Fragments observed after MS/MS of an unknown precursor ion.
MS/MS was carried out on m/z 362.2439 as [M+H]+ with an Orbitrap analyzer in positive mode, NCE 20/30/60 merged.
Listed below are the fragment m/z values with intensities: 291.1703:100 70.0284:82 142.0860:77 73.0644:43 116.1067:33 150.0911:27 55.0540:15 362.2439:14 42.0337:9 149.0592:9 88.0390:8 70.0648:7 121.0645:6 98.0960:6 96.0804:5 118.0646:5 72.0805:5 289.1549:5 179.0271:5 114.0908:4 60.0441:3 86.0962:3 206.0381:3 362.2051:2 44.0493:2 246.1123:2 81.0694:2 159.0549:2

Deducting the [M+H]+ adduct from the precursor gives 362.2439 - 1.0073 = 361.2366 Da.
Got 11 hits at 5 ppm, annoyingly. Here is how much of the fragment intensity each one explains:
C20H31N3O3 +0.2 ppm, 98%
C13H31N9OS -1.7 ppm, 93%
C17H32FN3O4 -2.9 ppm, 88%
C18H36NO4P -4.4 ppm, 88%
C13H31N9OS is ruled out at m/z 88.0390, a fragment that C20H31N3O3 explains as C3H6NO2+.
best_formula=C20H31N3O3 ppm_error=+0.2 rdbe=7
Taking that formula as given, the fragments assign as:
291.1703 C16H23N2O3+, loss of pyrrolidine (C4H9N)
150.0911 C9H12NO+, loss of C11H20N2O2
142.0860 C7H12NO2+, loss of C13H20N2O
116.1067 C6H14NO+, loss of C14H18N2O2
88.0390 C3H6NO2+, loss of C17H26N2O
73.0644 C4H9O+, loss of C16H23N3O2
70.0284 C3H4NO+, loss of C17H28N2O2
55.0540 C4H7+, loss of C16H25N3O3
42.0337 C2H4N+, loss of C18H28N2O3
Structural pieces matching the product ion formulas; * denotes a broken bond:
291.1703 *C(CNC(=O)N1CCOC(C)(C)C1)c1ccc(OC)cc1
150.0911 *NCC(*)c1ccc(OC)cc1
142.0860 *C(=O)N1CCOC(C)(C)C1
116.1067 *N1CCOC(C)(C)C1
So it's C1CN(C(=O)NCC(c2ccc(OC)cc2)N2CCCC2)CC(C)(C)O1, which fits C20H31N3O3.
